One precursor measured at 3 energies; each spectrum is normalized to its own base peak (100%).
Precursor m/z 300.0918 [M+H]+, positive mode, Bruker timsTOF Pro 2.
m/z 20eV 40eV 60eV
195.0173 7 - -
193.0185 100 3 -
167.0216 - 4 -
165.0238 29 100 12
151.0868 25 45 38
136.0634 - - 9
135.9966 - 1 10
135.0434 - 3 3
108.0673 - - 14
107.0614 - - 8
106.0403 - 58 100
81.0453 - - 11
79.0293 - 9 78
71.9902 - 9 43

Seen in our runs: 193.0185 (C7H5N4OS+) tops the low-energy scan, 106.0403 (C5H4N3+) tops the high-energy scan.
fragments	193.0185 C7H5N4OS+; 165.0238 C6H5N4S+; 135.9966 C5H2N3S+; 106.0403 C5H4N3+; 79.0293 C4H3N2+; 71.9902 C2H2NS+
formula	C14H13N5OS
smiles	N#Cc1cnc(SCC(=O)Nc2cccc(C)c2)nc1N
